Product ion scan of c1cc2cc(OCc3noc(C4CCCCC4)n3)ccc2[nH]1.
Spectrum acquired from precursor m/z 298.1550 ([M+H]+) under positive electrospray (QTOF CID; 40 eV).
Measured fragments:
s > 30 %: 104.0504 [C7H6N+] 132.0453 [C8H6NO+] 146.0608 [C9H8NO+] 147.0563 [C8H7N2O+] 167.1190 [C9H15N2O+] 171.0571 188.0827 [C10H10N3O+]
m 5–30 %: 83.0863 [C6H11+]
